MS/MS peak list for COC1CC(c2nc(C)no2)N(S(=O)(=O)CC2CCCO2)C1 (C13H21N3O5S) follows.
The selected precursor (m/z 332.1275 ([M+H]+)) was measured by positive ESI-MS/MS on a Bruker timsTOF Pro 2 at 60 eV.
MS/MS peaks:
Mz 67.0420 Int 7; Mz 67.0546 Int 52; Mz 68.0498 Int 100; Mz 70.0656 Int 16; Mz 71.0497 Int 33; Mz 80.0491 Int 9; Mz 82.0290 Int 19; Mz 83.0494 Int 13; Mz 84.0437 Int 7; Mz 85.0655 Int 28; Mz 100.0771 Int 29; Mz 124.0782 Int 7
CCS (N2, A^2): 165.9
